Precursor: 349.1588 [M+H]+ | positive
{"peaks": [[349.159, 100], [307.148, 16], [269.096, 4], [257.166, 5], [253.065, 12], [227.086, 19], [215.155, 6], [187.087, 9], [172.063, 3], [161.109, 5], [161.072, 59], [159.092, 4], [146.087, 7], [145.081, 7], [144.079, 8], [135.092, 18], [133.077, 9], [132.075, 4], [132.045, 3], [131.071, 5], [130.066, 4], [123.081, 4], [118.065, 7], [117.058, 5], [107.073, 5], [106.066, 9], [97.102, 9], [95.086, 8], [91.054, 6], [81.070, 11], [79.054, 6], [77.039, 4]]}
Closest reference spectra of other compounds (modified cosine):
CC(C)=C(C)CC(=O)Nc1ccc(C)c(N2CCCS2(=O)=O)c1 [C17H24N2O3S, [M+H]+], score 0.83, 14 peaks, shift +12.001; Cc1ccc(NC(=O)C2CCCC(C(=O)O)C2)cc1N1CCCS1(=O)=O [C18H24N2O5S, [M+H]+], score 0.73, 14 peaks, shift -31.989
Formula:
C18H24N2O3S
Product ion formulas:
307.148 C16H23N2O2S+, 161.072 C9H9N2O+, 135.092 C8H11N2+
What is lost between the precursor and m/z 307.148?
C2H2O
Give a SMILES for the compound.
Cc1ccc(NC(=O)CC2=CCCCC2)cc1N1CCCS1(=O)=O
Which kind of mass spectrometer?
Bruker timsTOF Pro 2
Collision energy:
stepped 20/40/60 eV
CCS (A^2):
184.4
